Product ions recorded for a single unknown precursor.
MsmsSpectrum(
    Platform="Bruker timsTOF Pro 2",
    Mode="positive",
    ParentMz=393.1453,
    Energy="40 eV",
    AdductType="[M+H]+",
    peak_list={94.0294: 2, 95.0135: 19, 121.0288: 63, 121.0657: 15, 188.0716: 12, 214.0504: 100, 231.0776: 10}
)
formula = C22H20N2O5
rdbe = 14
smiles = COC(=O)CC(NC(=O)c1ccc(NC(=O)c2ccco2)cc1)c1ccccc1
